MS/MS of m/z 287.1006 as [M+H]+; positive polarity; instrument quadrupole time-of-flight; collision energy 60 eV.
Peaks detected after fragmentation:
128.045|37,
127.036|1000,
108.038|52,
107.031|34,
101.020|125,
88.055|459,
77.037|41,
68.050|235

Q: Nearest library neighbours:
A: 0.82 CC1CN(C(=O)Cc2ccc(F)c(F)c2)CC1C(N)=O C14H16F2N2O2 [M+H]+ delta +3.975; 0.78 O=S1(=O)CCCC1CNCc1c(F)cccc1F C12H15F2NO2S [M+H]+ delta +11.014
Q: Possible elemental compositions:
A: C8H19FN4O2S2 (-0.1 ppm), C13H13F3N2O2 (+1.4 ppm), C9H23N2O2PS2 (-1.9 ppm), C12H19N2O2PS (+9.9 ppm); 39 CHNOPSFCl formulas within 10 ppm
Q: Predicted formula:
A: C13H13F3N2O2
Q: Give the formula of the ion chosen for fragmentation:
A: C13H14F3N2O2+
Q: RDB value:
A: 7
Q: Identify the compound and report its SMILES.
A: NC(=O)C1CC(F)CN1C(=O)Cc1ccc(F)cc1F
